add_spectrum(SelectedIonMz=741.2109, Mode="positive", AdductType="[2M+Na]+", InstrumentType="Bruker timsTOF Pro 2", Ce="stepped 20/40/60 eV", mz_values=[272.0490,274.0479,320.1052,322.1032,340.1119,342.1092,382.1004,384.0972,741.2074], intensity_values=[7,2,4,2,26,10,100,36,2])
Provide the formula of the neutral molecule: C17H20ClF2NO3. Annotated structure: O=C(c1cc(Cl)c2c(c1)OCCCO2)N(CC(F)F)CC1CCC1.
